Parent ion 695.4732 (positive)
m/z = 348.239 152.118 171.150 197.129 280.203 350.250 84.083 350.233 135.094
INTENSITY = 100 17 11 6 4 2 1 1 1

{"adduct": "[2M+H]+", "formula": "C18H29N5O2", "smiles": "CC(=O)N1CCC(CCNC(=O)N2CCCCC2c2cn[nH]c2)CC1", "name": "N-[2-(1-acetylpiperidin-4-yl)ethyl]-2-(1H-pyrazol-4-yl)piperidine-1-carboxamide", "instrument": "Bruker timsTOF Pro 2", "collision_energy": "40 eV", "ccs": "271.7"}
